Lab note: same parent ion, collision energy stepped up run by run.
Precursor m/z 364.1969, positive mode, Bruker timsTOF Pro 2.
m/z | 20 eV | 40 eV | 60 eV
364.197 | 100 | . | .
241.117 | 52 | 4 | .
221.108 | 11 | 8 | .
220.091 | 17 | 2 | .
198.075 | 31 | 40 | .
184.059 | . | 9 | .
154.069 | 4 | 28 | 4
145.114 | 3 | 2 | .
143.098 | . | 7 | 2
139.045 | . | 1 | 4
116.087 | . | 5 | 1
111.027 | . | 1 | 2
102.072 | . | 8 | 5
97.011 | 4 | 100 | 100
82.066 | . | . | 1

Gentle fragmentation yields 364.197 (C18H27FN5S+) as the main ion, while stronger fragmentation makes 97.011 (C5H5S+) the main ion.
What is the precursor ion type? [M+H]+. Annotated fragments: 241.117 C12H18FN2S+, 198.075 C10H13FNS+, 154.069 C8H12NS+, 97.011 C5H5S+. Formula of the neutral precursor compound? C18H26FN5S. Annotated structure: Cc1nnc(CN(C)CC2CC(F)CN2Cc2cccs2)n1C1CC1.
